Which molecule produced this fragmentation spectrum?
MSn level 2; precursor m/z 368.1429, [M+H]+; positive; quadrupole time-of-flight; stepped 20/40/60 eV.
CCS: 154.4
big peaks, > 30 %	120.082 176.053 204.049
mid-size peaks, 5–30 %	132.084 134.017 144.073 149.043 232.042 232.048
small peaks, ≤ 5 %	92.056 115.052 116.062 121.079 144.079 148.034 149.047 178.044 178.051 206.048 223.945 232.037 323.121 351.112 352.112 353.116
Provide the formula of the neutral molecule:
C20H21N3O2S
Structure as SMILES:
Cc1sc(=O)n(CC(=O)N(C)c2ccc(CN)cc2)c1-c1ccccc1
